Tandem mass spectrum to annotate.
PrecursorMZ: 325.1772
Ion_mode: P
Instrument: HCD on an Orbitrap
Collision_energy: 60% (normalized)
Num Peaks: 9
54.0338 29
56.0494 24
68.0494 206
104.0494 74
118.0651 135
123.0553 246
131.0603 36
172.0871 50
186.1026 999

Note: [M+H]+ assumed; M = 325.1772 - 1.0073 = 324.1699 Da.
We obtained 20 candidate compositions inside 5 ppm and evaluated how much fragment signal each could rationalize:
C17H20N6O +0.2 ppm, 100%
C14H21FN6O2 -3.3 ppm, 100%
C15H25N4O2P -4.9 ppm, 100%
Tie-break: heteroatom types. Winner C17H20N6O (+0.2 ppm, RDBE 11); runner-up C14H21FN6O2 needs more element kinds.
Observed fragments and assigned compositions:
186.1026 C11H12N3+, loss of C6H9N3O
172.0871 C10H10N3+, loss of C7H11N3O
123.0553 C6H7N2O+, loss of C11H14N4
Conclusion: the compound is Cc1cc(C(=O)NCCc2nnc(-c3ccccc3)n2C)n(C)n1, formula C17H20N6O.
